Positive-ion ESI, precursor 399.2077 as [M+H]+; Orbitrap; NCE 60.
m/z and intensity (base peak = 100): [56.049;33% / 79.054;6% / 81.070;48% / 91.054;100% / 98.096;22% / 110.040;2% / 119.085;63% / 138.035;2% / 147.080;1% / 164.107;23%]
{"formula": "C23H27FN2O3", "smiles": "CCC(C(=O)NC1CCCC(OC(=O)Nc2ccc(F)cc2)C1)c1ccccc1"}
